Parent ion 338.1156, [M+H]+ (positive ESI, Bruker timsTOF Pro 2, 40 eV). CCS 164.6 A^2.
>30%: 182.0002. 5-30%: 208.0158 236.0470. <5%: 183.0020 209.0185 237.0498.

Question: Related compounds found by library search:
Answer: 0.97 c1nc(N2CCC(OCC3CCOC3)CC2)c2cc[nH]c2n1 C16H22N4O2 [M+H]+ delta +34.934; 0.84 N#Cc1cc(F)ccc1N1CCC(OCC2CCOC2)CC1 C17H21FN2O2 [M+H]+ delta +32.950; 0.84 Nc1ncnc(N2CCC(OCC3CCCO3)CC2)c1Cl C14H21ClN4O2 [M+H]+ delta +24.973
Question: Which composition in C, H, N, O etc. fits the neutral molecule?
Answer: C13H18F3N3O2S
Question: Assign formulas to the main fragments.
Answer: 236.0470 C8H9F3N3S+, 208.0158 C6H5F3N3S+, 182.0002 C4H3F3N3S+
Question: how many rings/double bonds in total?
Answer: 5
Question: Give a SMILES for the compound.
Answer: FC(F)(F)c1nnc(N2CCC(OCC3CCOC3)CC2)s1
